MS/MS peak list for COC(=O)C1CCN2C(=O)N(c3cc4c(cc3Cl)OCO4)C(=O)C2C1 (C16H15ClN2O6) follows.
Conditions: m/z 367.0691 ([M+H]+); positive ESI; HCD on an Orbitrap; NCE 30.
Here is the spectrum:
55.0541 11
82.0648 99
84.0804 27
110.0597 100
113.1069 11
115.1227 14
142.0860 84
197.9944 15
307.0489 26
349.0585 11
367.0714 8
